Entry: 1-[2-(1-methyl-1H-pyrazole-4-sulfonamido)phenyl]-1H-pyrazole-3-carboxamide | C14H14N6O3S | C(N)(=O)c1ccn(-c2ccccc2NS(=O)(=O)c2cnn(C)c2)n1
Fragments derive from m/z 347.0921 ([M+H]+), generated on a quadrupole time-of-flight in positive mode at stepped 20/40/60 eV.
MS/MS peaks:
103.0425 (0.15)
109.0407 (0.27)
131.0611 (0.28)
156.0564 (0.54) C9H6N3+
157.0640 (0.44)
184.0514 (1.00) C10H6N3O+
185.0707 (0.64)
186.0679 (0.43)
202.0858 (0.21)
265.0396 (0.19) C10H9N4O3S+
266.1041 (0.25)
330.0661 (0.65) C14H12N5O3S+
Collision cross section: 168.7
